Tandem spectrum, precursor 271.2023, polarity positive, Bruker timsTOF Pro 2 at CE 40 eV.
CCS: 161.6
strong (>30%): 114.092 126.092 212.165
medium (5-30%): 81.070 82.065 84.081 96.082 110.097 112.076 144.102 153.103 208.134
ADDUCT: [M+H]+
FORMULA: C14H26N2O3
GROUPS: amide; alcohol; methoxy; tertiary amine; pyrrolidine
SMILES: CNC(=O)C1(COC)CCCN1CCC1(O)CCC1
